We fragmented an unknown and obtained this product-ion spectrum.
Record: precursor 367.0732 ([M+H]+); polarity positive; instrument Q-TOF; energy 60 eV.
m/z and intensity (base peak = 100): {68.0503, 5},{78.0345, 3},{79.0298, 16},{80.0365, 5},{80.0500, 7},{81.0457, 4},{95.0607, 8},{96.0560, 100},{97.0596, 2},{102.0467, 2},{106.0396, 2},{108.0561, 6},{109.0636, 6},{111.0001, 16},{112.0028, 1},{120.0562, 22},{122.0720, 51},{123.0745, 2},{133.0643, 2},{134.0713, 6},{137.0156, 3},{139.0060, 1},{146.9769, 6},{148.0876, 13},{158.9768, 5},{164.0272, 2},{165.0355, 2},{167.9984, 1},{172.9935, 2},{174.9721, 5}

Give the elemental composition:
C16H16Cl2N4O2
Structure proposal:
O=C(O)C(c1cccc(Cl)c1Cl)N1CCN(c2ncccn2)CC1
